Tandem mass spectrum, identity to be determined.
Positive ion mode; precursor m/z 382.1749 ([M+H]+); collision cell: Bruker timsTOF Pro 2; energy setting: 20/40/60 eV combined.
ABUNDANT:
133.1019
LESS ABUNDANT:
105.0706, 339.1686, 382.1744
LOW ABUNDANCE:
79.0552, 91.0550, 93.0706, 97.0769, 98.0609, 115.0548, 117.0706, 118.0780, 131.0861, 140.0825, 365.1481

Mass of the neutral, [M+H]+ basis: 382.1749 - 1.0073 = 381.1676 Da
Elemental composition C19H22F3N3O2 (+3.2 ppm, RDBE 9), picked from 80 formulas within 10 ppm.
What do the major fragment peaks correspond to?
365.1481 C19H20F3N2O2+, loss of ammonia (H3N)
339.1686 C18H22F3N2O+, loss of isocyanic acid (CHNO)
Candidate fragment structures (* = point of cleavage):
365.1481 *C(=O)c1cc(NC(=O)C(Cc2c(C)cc(C)cc2C)C(F)(F)F)cn1C
339.1686 *c1cc(NC(=O)C(Cc2c(C)cc(C)cc2C)C(F)(F)F)cn1C
Structure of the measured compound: 1-methyl-4-{3,3,3-trifluoro-2-[(2,4,6-trimethylphenyl)methyl]propanamido}-1H-pyrrole-2-carboxamide, C19H22F3N3O2, Cc1cc(C)c(CC(C(=O)Nc2cc(C(N)=O)n(C)c2)C(F)(F)F)c(C)c1.
